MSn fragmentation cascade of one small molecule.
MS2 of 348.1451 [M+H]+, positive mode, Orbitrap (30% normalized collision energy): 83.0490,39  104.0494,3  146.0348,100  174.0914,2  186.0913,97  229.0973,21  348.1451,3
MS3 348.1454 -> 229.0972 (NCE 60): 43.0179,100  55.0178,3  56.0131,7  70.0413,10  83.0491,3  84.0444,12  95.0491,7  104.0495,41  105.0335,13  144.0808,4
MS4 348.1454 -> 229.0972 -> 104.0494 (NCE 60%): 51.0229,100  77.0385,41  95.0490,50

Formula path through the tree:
C19H18N5O2+ -(C6H5N3)-> C13H13N2O2+
Q: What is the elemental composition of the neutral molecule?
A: C19H17N5O2
Q: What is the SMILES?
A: Cc1oc(-c2ccccc2)nc1CCNC(=O)c1cnn2ccncc12
